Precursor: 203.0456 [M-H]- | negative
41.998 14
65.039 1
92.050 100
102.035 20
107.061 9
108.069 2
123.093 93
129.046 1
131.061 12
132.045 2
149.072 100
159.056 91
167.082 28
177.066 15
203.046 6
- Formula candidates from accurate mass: C7H12ClF3O (0.0 ppm), C6H12F3O2P (+0.9 ppm), C8H10F2N2S (-2.0 ppm), C10H8N2O3 (-3.0 ppm); 6 CHNOPSFCl formulas within 5 ppm
- Elemental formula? C10H8N2O3
- Compound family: Diazanaphthalenes
- Canonical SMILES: O=C(O)Cn1cnc2ccccc2c1=O
- MS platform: Orbitrap ID-X, MSn scans merged into one pseudo-MS2
- Which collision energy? NCE 15/20/40/60 merged
